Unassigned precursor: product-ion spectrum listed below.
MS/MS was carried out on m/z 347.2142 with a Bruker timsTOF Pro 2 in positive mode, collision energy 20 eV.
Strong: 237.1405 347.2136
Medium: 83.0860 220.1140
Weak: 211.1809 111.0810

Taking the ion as [M+H]+, the neutral mass is 347.2142 - 1.0073 = 346.2069 Da.
Accurate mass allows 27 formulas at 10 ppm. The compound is C20H27FN2O2 (+3.7 ppm, 8 rings plus double bonds).
Diagnostic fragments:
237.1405 C13H18FN2O+, loss of C7H10O
220.1140 C13H15FNO+, loss of C7H13NO
83.0860 C6H11+, loss of C14H17FN2O2
Proposed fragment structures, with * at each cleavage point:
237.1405 *NC1CCN(C(=O)Cc2cccc(F)c2)CC1
220.1140 *C1CCN(C(=O)Cc2cccc(F)c2)CC1
83.0860 *C1CCCCC1
What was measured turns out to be O=C(NC1CCN(C(=O)Cc2cccc(F)c2)CC1)C1CCCCC1, i.e. C20H27FN2O2.
